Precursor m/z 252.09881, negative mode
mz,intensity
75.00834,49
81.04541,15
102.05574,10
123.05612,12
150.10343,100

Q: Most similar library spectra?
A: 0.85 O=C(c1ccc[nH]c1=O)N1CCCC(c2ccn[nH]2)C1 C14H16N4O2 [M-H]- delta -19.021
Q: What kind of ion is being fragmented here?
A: [M-H]-
Q: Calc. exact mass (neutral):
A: 253.1063
Q: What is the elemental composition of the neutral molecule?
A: C11H15N3O4
Q: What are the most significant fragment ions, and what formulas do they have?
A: 150.10343 C8H12N3-; 123.05612 C6H7N2O-; 102.05574 C4H8NO2-; 81.04541 C4H5N2-; 75.00834 C2H3O3-
Q: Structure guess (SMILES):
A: CCN1C(=O)COC(C(=O)O)C1c1ccnn1C
Q: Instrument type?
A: Orbitrap ID-X
Q: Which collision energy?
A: 30% (normalized)
